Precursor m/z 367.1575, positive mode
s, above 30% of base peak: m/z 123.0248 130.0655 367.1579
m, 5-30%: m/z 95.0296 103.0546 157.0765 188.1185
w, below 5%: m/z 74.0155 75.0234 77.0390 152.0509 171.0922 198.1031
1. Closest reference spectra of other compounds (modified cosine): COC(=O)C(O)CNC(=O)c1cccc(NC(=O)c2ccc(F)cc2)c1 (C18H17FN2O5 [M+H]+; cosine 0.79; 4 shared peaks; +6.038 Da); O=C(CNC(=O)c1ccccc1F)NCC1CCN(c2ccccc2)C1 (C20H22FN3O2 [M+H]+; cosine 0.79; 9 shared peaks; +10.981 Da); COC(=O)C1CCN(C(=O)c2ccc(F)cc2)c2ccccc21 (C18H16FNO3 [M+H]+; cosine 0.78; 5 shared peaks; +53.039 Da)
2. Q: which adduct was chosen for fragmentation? [M+H]+
3. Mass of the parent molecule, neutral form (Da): 366.1492
4. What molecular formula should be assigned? C20H19FN4O2
5. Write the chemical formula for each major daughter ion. 188.1185 C11H14N3+, 171.0922 C11H11N2+, 157.0765 C10H9N2+, 130.0655 C9H8N+, 123.0248 C7H4FO+, 95.0296 C6H4F+
6. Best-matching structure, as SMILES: Cc1nccn1-c1ccccc1CNC(=O)CNC(=O)c1ccccc1F
7. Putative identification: 2-[(2-fluorophenyl)formamido]-N-{[2-(2-methyl-1H-imidazol-1-yl)phenyl]methyl}acetamide
8. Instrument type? Bruker timsTOF Pro 2
9. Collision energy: 20/40/60 eV combined
10. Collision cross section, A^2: 180.1
